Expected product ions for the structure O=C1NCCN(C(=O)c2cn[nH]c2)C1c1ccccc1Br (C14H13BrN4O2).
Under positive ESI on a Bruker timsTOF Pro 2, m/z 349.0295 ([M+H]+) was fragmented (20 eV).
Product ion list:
95.0242[22]
138.0667[100]
183.9762[3]
227.0188[4]
255.0125[2]
257.0111[4]
321.0350[24]
349.0302[12]
CCS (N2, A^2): 167.2
